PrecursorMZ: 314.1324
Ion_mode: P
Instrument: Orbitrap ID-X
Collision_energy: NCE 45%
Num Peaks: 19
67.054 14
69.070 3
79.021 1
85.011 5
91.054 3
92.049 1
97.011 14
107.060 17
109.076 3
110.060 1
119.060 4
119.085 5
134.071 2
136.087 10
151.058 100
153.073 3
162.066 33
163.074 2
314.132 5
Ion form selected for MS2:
[M+H]+
What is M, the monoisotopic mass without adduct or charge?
313.1249
Report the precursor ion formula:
C17H20N3OS+
Note: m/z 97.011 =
C5H5S+
Elemental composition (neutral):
C17H19N3OS
What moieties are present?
amide, thiophene, pyrimidine
Any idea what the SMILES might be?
C1CCC(C(=O)N2CCc3ncncc3C2)(c2cccs2)C1
